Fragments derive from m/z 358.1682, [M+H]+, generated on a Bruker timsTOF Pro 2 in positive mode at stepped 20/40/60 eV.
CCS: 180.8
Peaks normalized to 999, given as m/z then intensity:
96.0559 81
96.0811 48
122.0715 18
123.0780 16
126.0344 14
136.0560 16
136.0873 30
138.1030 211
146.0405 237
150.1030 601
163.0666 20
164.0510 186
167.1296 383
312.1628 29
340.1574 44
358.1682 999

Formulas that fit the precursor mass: C17H27NO5S (-0.2 ppm), C9H22F2N9O2P (+2.0 ppm), C18H20FN5O2 (+2.3 ppm); 53 CHNOPSFCl formulas within 10 ppm
Formula: C18H20FN5O2
Annotate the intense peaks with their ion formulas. 167.1296 C8H15N4+, 150.1030 C8H12N3+, 146.0405 C9H5FN+
Q: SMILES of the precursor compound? O=C1CC(C(=O)NCc2nnc3n2CCCCC3)c2ccc(F)cc2N1
